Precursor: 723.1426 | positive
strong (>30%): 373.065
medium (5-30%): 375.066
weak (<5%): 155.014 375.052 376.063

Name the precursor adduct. [2M+Na]+. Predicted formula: C16H18N2O3S2. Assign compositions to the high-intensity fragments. 373.065 C16H18N2NaO3S2+. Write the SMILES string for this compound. Cc1nc(-c2ccccc2)sc1C(=O)NC1(C)CCS(=O)(=O)C1. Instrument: Bruker timsTOF Pro 2. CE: 60 eV. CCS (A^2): 262.5.
